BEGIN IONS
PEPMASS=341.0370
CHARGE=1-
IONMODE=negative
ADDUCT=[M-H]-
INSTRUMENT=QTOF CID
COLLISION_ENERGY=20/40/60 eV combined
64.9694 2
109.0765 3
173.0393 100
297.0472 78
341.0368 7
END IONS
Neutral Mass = 342.0441
Formula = C14H15ClN2O4S
Fragments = 297.0472 C13H14ClN2O2S-, 173.0393 C6H9N2O2S-, 109.0765 C6H9N2-
Neutral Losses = CO2 (carbon dioxide) to 297.0472
Groups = carboxylic acid; nitrile; sulfonamide; benzene ring; piperidine; aryl chloride
Smiles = Cc1c(Cl)cc(S(=O)(=O)N2CCCC(C#N)C2)cc1C(=O)O
